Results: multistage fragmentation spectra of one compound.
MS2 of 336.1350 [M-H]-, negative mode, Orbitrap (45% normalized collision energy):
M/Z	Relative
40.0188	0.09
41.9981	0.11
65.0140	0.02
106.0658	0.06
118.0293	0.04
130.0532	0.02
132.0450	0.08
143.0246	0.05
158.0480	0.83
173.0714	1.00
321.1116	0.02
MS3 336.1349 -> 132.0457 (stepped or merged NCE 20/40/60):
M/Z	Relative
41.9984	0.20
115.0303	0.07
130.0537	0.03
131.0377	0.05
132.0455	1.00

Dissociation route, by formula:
C19H18N3O3- -(C11H12N2O2)-> C8H6NO-
Q: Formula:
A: C19H19N3O3
Q: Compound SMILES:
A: COc1cccc(-c2cc(C(=O)Nc3cc(CO)ccc3C)[nH]n2)c1
